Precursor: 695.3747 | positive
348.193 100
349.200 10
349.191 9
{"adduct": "[2M+H]+", "formula": "C18H25N3O4", "precursor_ion": "C36H51N6O8+", "instrument": "Bruker timsTOF Pro 2", "collision_energy": "20 eV"}
